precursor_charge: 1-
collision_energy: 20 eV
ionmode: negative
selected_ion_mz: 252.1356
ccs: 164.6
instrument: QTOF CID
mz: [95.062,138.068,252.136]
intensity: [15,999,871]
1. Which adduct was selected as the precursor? [M-H]-
2. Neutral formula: C12H19N3O3
3. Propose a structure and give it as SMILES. CCn1cc(C(=O)NC(C)(CC)CC(=O)O)cn1
